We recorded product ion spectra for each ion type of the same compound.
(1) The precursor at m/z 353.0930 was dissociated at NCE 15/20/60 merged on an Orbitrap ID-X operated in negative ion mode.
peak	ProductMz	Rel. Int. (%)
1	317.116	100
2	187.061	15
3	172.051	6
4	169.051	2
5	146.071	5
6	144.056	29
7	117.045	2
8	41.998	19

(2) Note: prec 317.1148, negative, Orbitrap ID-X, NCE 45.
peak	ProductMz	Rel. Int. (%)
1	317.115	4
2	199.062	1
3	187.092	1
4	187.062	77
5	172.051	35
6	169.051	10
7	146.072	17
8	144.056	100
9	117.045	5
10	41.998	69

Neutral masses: 318.1236 from 353.0930 as [M+Cl]-, 318.1221 from 317.1148 as [M-H]-.
{"formula": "C17H14N6O", "fragments": "from the [M+Cl]- precursor, 187.061 C9H7N4O-, 172.051 C9H6N3O-, 146.071 C8H8N3-, 144.056 C8H6N3-, 41.998 CNO-", "smiles": "O=C(NCc1nc2ccccc2[nH]1)c1cc(-c2ccncc2)n[nH]1"}
